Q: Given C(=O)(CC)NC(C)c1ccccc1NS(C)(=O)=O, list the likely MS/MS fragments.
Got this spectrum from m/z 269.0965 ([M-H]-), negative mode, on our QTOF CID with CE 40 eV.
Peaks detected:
mz | abundance
---: | ---:
63.9627 | 10
72.0463 | 100
76.9711 | 36
78.9862 | 47
92.0507 | 8
116.0515 | 77
118.0674 | 46
170.0258 | 2
170.0298 | 3
196.0437 | 88
213.0697 | 26
